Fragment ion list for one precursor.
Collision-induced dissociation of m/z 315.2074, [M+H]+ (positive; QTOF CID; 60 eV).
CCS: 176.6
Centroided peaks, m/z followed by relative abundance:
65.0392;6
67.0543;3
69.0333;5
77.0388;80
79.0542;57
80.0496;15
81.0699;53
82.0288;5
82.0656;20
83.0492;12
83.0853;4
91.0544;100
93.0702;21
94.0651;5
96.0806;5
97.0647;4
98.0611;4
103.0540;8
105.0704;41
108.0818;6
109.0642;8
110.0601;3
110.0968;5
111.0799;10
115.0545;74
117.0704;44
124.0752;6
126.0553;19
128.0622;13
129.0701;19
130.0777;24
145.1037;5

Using [M+H]+, the arithmetic 315.2074 - 1.0073 gives 314.2001 Da for M.
Against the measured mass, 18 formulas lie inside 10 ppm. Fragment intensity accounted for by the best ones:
C12H26N8S 0.0 ppm, 81%
C19H26N2O2 +2.2 ppm, 99%
C12H23FN8O +7.1 ppm, 86%
C14H24F2N6 -9.3 ppm, 82%
C19H26N2O2 was retained as the molecular formula: +2.2 ppm, RDBE 8, best fragment agreement.
Annotated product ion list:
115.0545 C9H7+, loss of C10H20N2O2
91.0544 C7H7+, loss of C12H20N2O2
81.0699 C6H9+, loss of C13H18N2O2
79.0542 C6H7+, loss of C13H20N2O2
77.0388 C6H5+, loss of C13H22N2O2; phenyl
Thus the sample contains N-{[1-(2-methylphenyl)cyclopropyl]methyl}-2-oxa-7-azaspiro[4.4]nonane-7-carboxamide (C19H26N2O2), drawn as Cc1ccccc1C1(CNC(=O)N2CCC3(CCOC3)C2)CC1.
